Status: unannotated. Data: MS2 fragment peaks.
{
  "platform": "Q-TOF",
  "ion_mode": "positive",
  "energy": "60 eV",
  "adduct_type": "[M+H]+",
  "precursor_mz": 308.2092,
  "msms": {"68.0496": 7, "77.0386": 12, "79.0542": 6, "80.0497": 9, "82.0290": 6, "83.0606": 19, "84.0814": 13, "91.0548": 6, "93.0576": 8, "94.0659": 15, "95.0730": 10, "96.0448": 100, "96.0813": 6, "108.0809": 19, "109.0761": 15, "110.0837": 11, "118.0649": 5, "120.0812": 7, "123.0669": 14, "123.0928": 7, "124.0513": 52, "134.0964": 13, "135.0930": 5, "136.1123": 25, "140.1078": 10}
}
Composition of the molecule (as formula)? C15H25N5O2. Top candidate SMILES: COC1CCN(C2CCCC2NC(=O)c2nnn(C)c2C)C1.
